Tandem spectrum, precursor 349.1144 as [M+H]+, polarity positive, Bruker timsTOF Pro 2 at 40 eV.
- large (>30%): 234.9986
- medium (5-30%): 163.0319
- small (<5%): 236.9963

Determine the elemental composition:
C18H21ClN2OS
Proposed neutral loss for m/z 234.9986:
C6H14N2
Q: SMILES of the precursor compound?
CNCC1CCN(C(=O)c2cc(C)c(-c3cccc(Cl)c3)s2)C1
